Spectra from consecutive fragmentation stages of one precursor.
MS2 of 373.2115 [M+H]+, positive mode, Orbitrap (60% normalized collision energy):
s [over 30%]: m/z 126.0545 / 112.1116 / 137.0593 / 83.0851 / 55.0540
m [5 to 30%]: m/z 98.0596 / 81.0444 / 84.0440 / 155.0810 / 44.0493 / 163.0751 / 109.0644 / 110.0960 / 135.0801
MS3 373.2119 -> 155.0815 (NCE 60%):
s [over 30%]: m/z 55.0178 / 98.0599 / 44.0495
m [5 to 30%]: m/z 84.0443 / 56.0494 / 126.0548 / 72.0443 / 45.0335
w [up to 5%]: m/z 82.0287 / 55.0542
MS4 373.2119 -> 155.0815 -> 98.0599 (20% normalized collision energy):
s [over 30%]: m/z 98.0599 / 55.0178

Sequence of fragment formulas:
C21H29N2O4+ -(C14H18O2)-> C7H11N2O2+ -(C2H3NO)-> C5H8NO+
Formula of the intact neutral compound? C21H28N2O4. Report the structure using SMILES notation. COc1ccc2c(c1)OCCN(C(=O)C1CC(=O)N(C3CCCCC3)C1)C2.
